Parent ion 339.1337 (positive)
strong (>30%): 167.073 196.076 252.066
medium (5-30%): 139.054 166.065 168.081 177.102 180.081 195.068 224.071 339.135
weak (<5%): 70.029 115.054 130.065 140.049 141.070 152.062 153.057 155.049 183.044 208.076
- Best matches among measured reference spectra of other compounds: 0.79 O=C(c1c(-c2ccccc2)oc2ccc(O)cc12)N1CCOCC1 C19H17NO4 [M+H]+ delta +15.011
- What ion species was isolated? [M+H]+
- Possible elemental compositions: C19H18N2O4 (-0.7 ppm), C14H27ClN2OS2 (+3.2 ppm), C20H19FN2S (+3.3 ppm); 35 CHNOPSFCl formulas within 5 ppm
- Top-ranked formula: C19H18N2O4
- Suggested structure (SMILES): CN1C(=O)c2ccccc2Oc2ccc(C(=O)N3CCOCC3)cc21
- Instrument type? Orbitrap ID-X, MSn scans merged into one pseudo-MS2
- CE: merged NCE 20/30/40/60
